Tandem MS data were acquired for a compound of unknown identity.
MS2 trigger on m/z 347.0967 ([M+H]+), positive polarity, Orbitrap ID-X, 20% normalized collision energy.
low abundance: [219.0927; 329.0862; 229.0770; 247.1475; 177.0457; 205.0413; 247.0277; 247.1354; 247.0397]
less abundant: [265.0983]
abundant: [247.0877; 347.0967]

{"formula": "C16H15FN4O2S", "smiles": "c1(-n2cc(OCCC)c(C(=O)Nc3nccs3)n2)ccc(F)cc1"}
